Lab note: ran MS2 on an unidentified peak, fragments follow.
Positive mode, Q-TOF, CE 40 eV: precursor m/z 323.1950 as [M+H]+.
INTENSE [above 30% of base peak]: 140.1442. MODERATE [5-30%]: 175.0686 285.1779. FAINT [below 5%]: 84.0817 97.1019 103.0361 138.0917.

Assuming [M+H]+, subtracting the adduct gives 323.1950 - 1.0073 = 322.1877 Da for the neutral.
24 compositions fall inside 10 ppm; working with C15H25F3N2O2 (+2.8 ppm; RDBE 3).
Taking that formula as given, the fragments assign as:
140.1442 C9H18N+, loss of C6H8F3NO2
103.0361 C5H5F2+, loss of C10H21FN2O2
97.1019 C7H13+, loss of C8H13F3N2O2
84.0817 C5H10N+, loss of C10H16F3NO2; tetrahydropyridinium (piperidine type)
Annotation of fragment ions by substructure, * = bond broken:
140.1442 *C1CN(*)CCC1C(C)(C)C
97.1019 *CCC(*)C(C)(C)C
Confirmed: C(F)(F)(F)C1(CNC(=O)N2CCC(C(C)(C)C)C(O)C2)CC1 (C15H25F3N2O2).
